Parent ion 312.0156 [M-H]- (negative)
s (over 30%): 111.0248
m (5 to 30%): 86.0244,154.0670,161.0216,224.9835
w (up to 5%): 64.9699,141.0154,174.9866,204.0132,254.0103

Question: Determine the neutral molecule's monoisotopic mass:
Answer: 313.0232
Question: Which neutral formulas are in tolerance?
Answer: C12H7F3N3O2P (+0.3 ppm), C13H7ClF3N3O (-0.3 ppm), C16H11NO2S2 (-0.8 ppm), C10H10F3NO5S (-1.0 ppm); 36 CHNOPSFCl formulas within 5 ppm
Question: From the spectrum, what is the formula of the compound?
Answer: C10H10F3NO5S
Question: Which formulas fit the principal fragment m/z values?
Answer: 224.9835 C7H4F3O3S-; 161.0216 C7H4F3O-; 111.0248 C6H4FO-; 86.0244 C3H4NO2-; 64.9699 HO2S-
Question: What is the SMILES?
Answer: c1c(F)ccc(OC(F)F)c1S(=O)(=O)N(C)CC(=O)O
Question: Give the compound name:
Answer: 2-[N-methyl-2-(difluoromethoxy)-5-fluorobenzenesulfonamido]acetic acid
Question: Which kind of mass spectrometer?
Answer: Orbitrap ID-X
Question: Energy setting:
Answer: NCE 30%
